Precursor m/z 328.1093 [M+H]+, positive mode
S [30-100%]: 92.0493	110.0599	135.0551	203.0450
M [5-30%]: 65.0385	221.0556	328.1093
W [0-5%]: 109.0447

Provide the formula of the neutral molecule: C17H14FN3O3
Signature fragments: 109.0447 = fluorobenzyl
Substructure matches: amide, benzene ring, pyridine, pyrimidine, aryl fluoride
Structure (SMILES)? Cc1cccn2c(=O)c(C(=O)NCc3ccc(F)cc3)c(O)nc12
MS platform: Orbitrap ID-X, MSn scans merged into one pseudo-MS2
Collision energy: NCE 20/30/40/60 merged
